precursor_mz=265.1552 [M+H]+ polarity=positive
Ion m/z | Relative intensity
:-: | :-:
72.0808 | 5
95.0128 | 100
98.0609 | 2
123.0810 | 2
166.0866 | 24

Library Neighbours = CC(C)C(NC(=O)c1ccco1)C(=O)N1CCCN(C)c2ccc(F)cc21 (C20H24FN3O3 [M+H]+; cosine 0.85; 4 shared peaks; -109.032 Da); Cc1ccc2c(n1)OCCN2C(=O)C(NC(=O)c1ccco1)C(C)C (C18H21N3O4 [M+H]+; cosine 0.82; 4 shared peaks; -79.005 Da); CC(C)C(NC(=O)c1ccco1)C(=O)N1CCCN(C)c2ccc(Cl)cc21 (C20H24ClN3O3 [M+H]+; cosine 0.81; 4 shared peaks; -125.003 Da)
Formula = C14H20N2O3
Diagnostic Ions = 72.0808 = valine immonium
Smiles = CC(C)C(NC(=O)c1ccco1)C(=O)N1CCCC1
Instrument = Bruker timsTOF Pro 2
Collision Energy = 40 eV
Ccs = 158.4
